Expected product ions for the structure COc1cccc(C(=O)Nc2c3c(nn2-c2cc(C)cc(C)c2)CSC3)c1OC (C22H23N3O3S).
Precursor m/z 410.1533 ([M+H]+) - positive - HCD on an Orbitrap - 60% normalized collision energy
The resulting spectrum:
strong (>30%): 165.0547
medium (5-30%): 122.0362 150.0312 168.0419
weak (<5%): 79.0541 95.0490 121.0284 151.0390
